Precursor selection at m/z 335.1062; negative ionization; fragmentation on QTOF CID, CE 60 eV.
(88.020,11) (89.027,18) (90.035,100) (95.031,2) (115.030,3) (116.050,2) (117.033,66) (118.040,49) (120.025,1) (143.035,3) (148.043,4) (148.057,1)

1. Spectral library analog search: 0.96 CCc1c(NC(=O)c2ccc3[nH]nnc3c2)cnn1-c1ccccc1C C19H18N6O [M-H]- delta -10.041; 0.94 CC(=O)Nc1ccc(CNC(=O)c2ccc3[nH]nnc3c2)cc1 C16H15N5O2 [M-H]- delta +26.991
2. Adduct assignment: [M-H]-
3. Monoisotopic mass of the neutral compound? 336.1135
4. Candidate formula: C17H13FN6O
5. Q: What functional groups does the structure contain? amide; benzene ring; pyrazole; aryl fluoride
6. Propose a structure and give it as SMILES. C(=O)(Nc1cnn(-c2ccccc2F)c1C)c1ccc2[nH]nnc2c1
